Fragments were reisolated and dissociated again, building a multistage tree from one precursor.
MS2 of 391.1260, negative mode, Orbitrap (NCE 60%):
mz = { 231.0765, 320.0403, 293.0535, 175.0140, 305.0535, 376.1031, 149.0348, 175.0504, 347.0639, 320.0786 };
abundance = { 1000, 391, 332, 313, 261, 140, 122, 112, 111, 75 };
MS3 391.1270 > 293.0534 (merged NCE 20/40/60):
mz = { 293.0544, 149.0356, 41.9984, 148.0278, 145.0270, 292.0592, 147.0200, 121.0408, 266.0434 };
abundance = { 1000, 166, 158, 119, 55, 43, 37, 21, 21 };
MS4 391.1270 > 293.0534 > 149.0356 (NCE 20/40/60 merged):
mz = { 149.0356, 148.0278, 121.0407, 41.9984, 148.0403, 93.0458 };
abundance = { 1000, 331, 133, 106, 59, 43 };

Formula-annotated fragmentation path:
C20H18F3N2O3- -(C3H11FO2)-> C17H7F2N2O-
{"adduct": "[M-H]-", "formula": "C20H19F3N2O3", "name": "N-[4-methoxy-3-(2-oxopiperidin-1-yl)phenyl]-3-(trifluoromethyl)benzamide", "smiles": "COc1ccc(NC(=O)c2cccc(C(F)(F)F)c2)cc1N1CCCCC1=O"}
